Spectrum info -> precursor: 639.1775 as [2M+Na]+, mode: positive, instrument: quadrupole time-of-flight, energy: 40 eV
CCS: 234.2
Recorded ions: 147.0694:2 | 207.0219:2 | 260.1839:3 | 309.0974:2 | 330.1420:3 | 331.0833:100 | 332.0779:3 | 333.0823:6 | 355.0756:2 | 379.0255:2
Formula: C13H16N4O3S
Groups: sulfonamide; benzene ring
Smiles: Cc1ccccc1S(=O)(=O)NC1CCOC1c1ncn[nH]1
